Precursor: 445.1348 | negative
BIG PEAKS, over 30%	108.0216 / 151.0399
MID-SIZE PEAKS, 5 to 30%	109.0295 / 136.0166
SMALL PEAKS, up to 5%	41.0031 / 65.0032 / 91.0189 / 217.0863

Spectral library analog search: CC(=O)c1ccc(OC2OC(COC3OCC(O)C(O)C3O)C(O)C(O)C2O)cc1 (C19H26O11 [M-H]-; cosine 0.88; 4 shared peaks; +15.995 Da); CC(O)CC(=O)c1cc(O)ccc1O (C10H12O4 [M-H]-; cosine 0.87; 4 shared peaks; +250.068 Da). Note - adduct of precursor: [M-H]-. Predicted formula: C19H26O12. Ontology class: Organooxygen compounds / Carbohydrates and carbohydrate conjugates. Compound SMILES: C1(O)C(O)C(CO)OC1(CO)OC1C(Oc2ccc(C(C)=O)cc2O)OCC(O)C1O. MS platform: Orbitrap ID-X, MSn scans merged into one pseudo-MS2. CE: stepped or merged NCE 20/30/40/60.
